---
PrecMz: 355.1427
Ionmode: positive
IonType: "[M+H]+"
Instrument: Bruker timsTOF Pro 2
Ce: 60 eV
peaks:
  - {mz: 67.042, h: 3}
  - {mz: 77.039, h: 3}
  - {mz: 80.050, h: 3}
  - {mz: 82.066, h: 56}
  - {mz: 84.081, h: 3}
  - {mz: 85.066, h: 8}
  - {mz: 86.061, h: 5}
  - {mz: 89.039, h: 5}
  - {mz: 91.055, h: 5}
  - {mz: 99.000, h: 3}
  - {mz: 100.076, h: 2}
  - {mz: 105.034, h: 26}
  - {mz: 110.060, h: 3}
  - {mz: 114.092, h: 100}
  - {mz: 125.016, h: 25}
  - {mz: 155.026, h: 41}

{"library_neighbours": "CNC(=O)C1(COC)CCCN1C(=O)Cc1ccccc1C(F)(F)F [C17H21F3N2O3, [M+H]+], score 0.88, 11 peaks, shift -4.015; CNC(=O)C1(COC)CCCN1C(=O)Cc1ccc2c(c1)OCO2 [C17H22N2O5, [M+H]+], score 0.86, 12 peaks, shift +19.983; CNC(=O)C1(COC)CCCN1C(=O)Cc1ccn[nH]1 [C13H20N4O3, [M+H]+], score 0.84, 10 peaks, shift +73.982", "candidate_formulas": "C13H24FN2O6P (-0.5 ppm), C17H23ClN2O4 (+2.2 ppm), C14H25F2N2O2PS (+3.3 ppm), C20H19FN2O3 (-7.2 ppm); 77 CHNOPSFCl formulas within 10 ppm", "formula": "C17H23ClN2O4", "smiles": "CNC(=O)C1(COC)CCCN1C(=O)Cc1cccc(OC)c1Cl"}
